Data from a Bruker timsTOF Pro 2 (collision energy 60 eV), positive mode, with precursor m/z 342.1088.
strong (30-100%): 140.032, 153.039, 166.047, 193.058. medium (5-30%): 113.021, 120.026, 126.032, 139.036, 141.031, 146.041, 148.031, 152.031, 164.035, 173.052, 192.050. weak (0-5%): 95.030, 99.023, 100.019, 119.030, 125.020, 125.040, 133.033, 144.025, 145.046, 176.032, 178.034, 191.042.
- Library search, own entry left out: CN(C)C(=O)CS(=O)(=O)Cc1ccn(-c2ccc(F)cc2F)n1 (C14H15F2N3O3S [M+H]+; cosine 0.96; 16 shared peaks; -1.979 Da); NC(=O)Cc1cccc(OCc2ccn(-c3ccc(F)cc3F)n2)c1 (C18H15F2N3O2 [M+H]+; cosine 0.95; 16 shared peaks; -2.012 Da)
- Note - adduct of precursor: [M+H]+
- Anyone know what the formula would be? C15H17F2N3O2S
- Label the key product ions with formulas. 193.058 C10H7F2N2+; 113.021 C6H3F2+
- Output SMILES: CN(Cc1ccn(-c2ccc(F)cc2F)n1)C1CCS(=O)(=O)C1
